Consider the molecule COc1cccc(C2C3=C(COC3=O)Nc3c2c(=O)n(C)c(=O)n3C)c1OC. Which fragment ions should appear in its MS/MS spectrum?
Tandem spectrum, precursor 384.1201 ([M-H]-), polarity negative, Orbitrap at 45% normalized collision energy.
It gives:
Abundant: [190.0608	246.0503]
Less abundant: [133.0397	135.0554	192.0763	202.0607	208.0711	218.0553	236.0656	308.1026	310.0812	324.0968]
